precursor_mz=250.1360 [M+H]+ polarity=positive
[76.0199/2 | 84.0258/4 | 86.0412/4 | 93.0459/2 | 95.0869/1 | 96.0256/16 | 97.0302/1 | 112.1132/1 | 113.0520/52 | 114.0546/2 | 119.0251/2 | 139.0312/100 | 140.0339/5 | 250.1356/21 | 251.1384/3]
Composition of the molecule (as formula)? C13H16FN3O. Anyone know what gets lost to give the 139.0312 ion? C7H13N. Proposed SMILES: O=C(Nc1cncc(F)c1)N1CCC12CCCC2. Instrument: Bruker timsTOF Pro 2. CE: stepped 20/40/60 eV.
